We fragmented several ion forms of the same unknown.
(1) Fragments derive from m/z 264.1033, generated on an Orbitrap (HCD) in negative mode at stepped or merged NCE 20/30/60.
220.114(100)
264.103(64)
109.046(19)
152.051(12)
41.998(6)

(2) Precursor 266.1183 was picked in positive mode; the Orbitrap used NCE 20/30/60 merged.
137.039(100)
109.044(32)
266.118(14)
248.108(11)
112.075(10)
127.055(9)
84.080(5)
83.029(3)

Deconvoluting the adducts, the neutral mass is 265.1106 from 264.1033 as [M-H]-; 265.1110 from 266.1183 as [M+H]+.
Q: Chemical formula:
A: C14H16FNO3
Q: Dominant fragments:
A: from the [M+H]+ precursor, 248.108 C14H15FNO2+, 137.039 C8H6FO+, 112.075 C6H10NO+, 109.044 C7H6F+, 84.080 C5H10N+
Q: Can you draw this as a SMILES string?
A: Cc1cc(C(=O)N2CCCC(C(=O)O)C2)ccc1F
